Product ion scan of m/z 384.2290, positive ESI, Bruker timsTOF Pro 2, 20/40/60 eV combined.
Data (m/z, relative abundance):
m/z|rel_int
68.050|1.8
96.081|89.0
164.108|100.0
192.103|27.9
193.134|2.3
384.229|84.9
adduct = [M+H]+
formula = C22H29N3O3
fragments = 192.103 C11H14NO2+; 164.108 C10H14NO+; 96.081 C6H10N+
smiles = COc1ccccc1N1CCN(C(=O)C2C3CCC(C3)N2C(=O)C2CC2)CC1
